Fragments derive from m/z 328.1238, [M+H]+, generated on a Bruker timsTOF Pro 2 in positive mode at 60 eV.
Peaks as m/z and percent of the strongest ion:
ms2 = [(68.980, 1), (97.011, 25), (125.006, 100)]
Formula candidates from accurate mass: C8H19ClFN9S (+2.6 ppm), C16H17N5OS (+3.5 ppm), C12H22FNO6S (+4.1 ppm), C10H17ClF3N7 (-6.4 ppm), C10H19ClF5N3O (+8.7 ppm); 50 CHNOPSFCl formulas within 10 ppm
Write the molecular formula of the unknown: C16H17N5OS
Write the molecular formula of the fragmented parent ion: C16H18N5OS+
Fragmentation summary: 125.006 C6H5OS+, 97.011 C5H5S+
Give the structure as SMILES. Cc1ccsc1C(=O)Nc1ccccc1-c1nnnn1C(C)C
Name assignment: 3-methyl-N-{2-[1-(propan-2-yl)-1H-1,2,3,4-tetrazol-5-yl]phenyl}thiophene-2-carboxamide
